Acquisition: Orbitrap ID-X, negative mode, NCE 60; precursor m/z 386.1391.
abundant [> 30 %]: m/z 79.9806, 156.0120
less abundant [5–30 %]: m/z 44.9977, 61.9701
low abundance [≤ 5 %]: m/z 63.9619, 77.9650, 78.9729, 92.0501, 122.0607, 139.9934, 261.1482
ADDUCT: [M+HCOO]-
FORMULA: C15H23N3O4S
RDBE: 6
GROUPS: amide; methoxy; tertiary amine; sulfonamide; benzene ring; pyrrolidine
NAME: Levosulpiride
SMILES: CCN1CCCC1CNC(=O)c1cc(S(N)(=O)=O)ccc1OC
